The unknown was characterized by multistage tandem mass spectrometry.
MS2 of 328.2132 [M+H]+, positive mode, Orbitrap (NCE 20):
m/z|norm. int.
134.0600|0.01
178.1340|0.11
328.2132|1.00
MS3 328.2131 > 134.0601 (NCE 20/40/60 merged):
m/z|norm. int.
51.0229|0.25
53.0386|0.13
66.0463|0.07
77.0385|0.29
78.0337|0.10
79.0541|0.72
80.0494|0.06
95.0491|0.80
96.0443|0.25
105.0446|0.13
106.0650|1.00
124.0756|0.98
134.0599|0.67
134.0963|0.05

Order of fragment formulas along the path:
C18H26N5O+ -(C10H18N4)-> C8H8NO+
1. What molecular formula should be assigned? C18H25N5O
2. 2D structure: CCc1cncc(C(=O)NC2CCCN(c3cc(C)nn3C)C2)c1
